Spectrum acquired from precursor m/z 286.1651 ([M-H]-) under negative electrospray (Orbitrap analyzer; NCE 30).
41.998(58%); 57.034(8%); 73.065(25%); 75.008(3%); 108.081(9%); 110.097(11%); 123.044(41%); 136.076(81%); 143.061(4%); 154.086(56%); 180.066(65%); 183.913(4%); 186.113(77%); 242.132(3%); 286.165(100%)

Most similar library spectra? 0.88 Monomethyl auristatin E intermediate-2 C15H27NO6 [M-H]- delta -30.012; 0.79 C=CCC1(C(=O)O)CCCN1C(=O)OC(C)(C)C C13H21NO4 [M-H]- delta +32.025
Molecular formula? C14H25NO5
Precursor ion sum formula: C14H24NO5-
Note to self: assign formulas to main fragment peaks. 186.113 C9H16NO3-, 180.066 C9H10NO3-, 154.086 C8H12NO2-, 136.076 C8H10NO-, 41.998 CNO-
Losses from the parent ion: C5H8O2 (a Boc group, as isobutene + CO2) to 186.113
Inferred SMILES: COC(C(C)C(=O)O)C1CCCN1C(=O)OC(C)(C)C
